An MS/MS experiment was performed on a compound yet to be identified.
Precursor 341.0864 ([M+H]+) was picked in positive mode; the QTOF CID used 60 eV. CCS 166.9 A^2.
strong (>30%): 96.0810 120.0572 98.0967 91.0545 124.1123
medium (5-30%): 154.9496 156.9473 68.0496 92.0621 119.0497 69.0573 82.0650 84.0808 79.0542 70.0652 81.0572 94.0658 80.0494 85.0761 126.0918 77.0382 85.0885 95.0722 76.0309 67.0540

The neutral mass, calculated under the [M+H]+ assumption, is 341.0864 - 1.0073 = 340.0791 Da.
Elemental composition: C15H21BrN2O2, +1.4 ppm, RDBE 6.
Annotated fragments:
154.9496 C6H4Br+, loss of C9H18N2O2
124.1123 C8H14N+, loss of C7H8BrNO2
120.0572 C8H8O+, loss of C7H14BrN2O
119.0497 C8H7O+, loss of C7H15BrN2O
98.0967 C6H12N+, loss of C9H10BrNO2
96.0810 C6H10N+, loss of C9H12BrNO2
92.0621 C7H8+, loss of C8H14BrN2O2
91.0545 C7H7+, loss of C8H15BrN2O2
68.0496 C4H6N+, loss of C11H16BrNO2
Putative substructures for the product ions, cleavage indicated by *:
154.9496 *c1ccccc1Br
120.0572 *c1ccccc1OC(*)C
119.0497 *c1ccccc1OC(*)C
96.0810 *CC1CCN(*)CC1
Structure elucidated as CC(Oc1ccccc1Br)C(=O)N1CCC(CN)CC1; its formula is C15H21BrN2O2.
